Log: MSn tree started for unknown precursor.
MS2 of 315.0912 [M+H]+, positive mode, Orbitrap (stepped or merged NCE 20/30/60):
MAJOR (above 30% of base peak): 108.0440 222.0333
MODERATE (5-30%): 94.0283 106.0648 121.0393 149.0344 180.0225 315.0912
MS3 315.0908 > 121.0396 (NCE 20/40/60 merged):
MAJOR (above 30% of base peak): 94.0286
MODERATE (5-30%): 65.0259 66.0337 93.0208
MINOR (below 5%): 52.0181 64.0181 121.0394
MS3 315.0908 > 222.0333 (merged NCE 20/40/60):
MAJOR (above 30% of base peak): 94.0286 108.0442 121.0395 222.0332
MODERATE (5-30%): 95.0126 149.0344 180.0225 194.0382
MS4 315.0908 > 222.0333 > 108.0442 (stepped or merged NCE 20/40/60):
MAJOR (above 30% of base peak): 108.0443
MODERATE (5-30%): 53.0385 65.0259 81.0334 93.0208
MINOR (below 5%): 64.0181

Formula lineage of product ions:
C15H15N4O2S+ -(C6H7N)-> C9H8N3O2S+
What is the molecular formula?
C15H14N4O2S
Structure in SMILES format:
Cn1c(SCC(=O)Nc2ccccc2)nnc1-c1ccco1
